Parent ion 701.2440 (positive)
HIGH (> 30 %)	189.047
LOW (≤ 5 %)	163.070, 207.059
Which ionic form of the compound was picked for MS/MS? [2M+H]+
So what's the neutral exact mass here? 350.1179
Elemental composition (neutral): C19H15FN4O2
Which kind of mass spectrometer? Bruker timsTOF Pro 2
CE: 60 eV
CCS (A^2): 275.9
